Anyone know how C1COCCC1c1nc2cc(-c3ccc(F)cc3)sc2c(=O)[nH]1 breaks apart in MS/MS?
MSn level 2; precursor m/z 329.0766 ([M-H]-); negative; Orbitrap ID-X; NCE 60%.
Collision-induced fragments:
- > 30 %: 41.9981 [CNO-], 92.0502, 216.0165 [C11H5FN2S-], 299.0668 [C16H12FN2OS-], 311.0669 [C17H12FN2OS-]
- 5–30 %: 271.0351 [C14H8FN2OS-], 284.0431 [C15H9FN2OS-], 329.0777 [C17H14FN2O2S-]
